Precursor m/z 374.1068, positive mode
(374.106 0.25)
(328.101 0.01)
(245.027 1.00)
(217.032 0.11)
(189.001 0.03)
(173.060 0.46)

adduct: [M+H]+
neutral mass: 373.0984
formula: C19H19NO5S
rdbe: 11
groups: carboxylic acid, amide, benzene ring, pyrrolidine, thiophene
smiles: CC1(C(=O)O)CCN(C(=O)c2ccc(-c3ccc4c(c3)OCCO4)s2)C1
instrument: Bruker timsTOF Pro 2
collision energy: 20/40/60 eV combined
ccs: 191.2
